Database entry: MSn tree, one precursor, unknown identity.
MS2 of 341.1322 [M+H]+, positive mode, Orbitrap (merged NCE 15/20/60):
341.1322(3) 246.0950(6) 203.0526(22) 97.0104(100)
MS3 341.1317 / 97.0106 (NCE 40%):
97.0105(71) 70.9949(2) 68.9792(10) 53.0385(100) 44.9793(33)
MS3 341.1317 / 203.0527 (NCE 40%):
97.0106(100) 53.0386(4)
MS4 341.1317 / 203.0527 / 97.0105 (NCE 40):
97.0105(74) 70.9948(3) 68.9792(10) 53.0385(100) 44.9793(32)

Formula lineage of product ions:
C19H21N2O2S+, minus C14H16N2O2 gives C5H5S+
C19H21N2O2S+, minus C7H10N2O gives C12H11OS+, minus C7H6O gives C5H5S+
formula: C19H20N2O2S
smiles: c1ccc(OCCNCc2ccc(OCc3cccs3)cc2)nc1
